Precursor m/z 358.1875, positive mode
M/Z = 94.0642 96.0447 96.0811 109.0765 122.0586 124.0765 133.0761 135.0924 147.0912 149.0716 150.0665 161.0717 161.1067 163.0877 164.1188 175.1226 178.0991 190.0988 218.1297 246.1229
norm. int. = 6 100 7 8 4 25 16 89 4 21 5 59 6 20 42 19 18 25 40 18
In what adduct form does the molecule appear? [M+H]+. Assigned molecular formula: C18H23N5O3. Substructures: amide, lactam, pyrazole. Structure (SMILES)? Cc1ncc(CNC(=O)C2CC(=O)N(C3CC3)C2c2cnn(C)c2C)o1. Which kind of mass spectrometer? Bruker timsTOF Pro 2. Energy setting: 40 eV. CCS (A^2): 178.6.
